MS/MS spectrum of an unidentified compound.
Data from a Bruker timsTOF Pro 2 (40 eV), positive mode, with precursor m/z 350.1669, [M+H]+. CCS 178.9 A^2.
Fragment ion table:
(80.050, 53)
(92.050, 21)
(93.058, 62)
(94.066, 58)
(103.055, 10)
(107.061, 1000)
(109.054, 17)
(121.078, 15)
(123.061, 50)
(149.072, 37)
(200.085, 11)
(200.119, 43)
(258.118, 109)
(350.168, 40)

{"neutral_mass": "349.1590", "formula": "C21H20FN3O", "rdbe": "13", "groups": "amide; benzene ring; pyridine; aryl fluoride", "smiles": "O=C(CCc1ccccc1F)N(Cc1ccncc1)Cc1cccnc1"}
